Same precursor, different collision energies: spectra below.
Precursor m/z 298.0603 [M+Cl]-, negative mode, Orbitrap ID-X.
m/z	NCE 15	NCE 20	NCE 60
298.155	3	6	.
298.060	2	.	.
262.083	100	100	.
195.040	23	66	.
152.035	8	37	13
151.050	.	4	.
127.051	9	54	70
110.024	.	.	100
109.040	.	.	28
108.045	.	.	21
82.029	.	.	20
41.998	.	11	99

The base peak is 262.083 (C12H12N3O4-) when the collision energy is low and 110.024 (C5H4NO2-) when it is high.
Question: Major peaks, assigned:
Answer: 262.083 C12H12N3O4-, 127.051 C5H7N2O2-, 110.024 C5H4NO2-, 109.040 C5H5N2O-, 108.045 C6H6NO-, 82.029 C4H4NO-, 41.998 CNO-
Question: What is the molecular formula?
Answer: C12H13N3O4
Question: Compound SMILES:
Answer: O=C1CCC(NC(=O)c2conc2C2CC2)C(=O)N1
